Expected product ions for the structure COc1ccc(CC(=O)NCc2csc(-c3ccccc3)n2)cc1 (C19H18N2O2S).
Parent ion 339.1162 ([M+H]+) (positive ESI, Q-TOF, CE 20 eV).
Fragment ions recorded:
mass_to_charge: 121.065, relInt: 8, annotation: C8H9O+
mass_to_charge: 174.038, relInt: 99, annotation: C10H8NS+
mass_to_charge: 191.064, relInt: 49, annotation: C10H11N2S+
mass_to_charge: 294.096, relInt: 6
mass_to_charge: 321.106, relInt: 3, annotation: C19H17N2OS+
mass_to_charge: 339.117, relInt: 100, annotation: C19H19N2O2S+
Ion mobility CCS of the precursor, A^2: 183.2
